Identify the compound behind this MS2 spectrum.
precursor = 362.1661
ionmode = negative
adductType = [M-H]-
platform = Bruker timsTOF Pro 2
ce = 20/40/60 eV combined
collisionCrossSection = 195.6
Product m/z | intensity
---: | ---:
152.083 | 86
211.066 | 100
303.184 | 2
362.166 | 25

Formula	C17H25N5O2S
Smiles	O=C(Nc1nncs1)C1CCN(C(=O)NCC2CC3CCC2C3)CC1
